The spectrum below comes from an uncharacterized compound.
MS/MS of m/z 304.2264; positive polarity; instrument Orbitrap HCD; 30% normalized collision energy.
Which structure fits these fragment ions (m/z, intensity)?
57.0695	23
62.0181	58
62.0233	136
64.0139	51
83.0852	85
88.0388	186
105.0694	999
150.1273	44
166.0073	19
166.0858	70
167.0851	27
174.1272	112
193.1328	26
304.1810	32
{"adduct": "[M+H]+", "formula": "C19H29NO2", "smiles": "c1cccc(C(C)NC(=O)OC2CC(C)CCC2C(C)C)c1"}
